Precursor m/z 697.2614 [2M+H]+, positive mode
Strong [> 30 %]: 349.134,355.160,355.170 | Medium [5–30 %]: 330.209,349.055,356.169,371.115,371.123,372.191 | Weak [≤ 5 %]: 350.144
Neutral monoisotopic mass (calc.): 348.1256. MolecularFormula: C16H20N4O3S. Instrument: Bruker timsTOF Pro 2. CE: 20 eV. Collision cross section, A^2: 253.4.
